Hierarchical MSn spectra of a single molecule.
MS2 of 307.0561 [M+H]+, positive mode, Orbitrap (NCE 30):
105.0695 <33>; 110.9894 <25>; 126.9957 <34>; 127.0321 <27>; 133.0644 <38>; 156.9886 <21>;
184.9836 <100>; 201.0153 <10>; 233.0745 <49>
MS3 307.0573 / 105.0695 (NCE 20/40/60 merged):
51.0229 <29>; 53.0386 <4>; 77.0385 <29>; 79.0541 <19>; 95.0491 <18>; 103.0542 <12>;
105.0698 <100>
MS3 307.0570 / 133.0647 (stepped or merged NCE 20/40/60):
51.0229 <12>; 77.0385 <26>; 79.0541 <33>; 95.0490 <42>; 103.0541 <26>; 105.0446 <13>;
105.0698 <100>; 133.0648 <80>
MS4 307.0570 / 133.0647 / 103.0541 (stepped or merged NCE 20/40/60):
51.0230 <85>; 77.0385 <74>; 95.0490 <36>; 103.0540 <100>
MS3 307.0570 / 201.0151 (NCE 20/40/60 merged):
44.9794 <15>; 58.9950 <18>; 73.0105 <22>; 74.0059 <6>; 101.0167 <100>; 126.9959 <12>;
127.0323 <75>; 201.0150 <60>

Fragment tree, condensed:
C14H15N2O2S2+, minus C6H6N2O2S2 gives C8H9+
C14H15N2O2S2+, minus C5H6N2OS2 gives C9H9O+, minus CH2O gives C8H7+
Suggest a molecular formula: C14H14N2O2S2. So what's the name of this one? 2-(2-ethoxyphenyl)-3-(1,3-thiazol-2-yl)-1,3-thiazolidin-4-one. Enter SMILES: CCOc1ccccc1C1SCC(=O)N1c1nccs1.
